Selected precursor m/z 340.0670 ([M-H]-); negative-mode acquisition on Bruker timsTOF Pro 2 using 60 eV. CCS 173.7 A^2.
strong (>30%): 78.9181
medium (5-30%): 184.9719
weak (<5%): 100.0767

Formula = C14H20BrN3O2
Fragments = 184.9719 C6H6BrN2-; 78.9181 Br-
Groups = amide, pyridine, aryl bromide
Smiles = Cc1nc(NC(=O)CCNC(=O)C(C)(C)C)ccc1Br
